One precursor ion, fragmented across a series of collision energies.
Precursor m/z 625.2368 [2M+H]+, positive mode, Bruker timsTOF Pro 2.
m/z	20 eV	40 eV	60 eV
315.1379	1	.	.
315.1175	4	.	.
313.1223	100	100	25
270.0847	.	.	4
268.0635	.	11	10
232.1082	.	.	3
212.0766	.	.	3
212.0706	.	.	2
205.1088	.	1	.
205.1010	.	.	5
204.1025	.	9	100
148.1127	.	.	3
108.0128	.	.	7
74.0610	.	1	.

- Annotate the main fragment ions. 268.0635 C12H14NO4S+; 204.1025 C12H14NO2+
- Molecular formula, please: C14H20N2O4S
- Proposed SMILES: CC(C(=O)N1CC(O)C1)c1ccc(S(=O)(=O)N(C)C)cc1
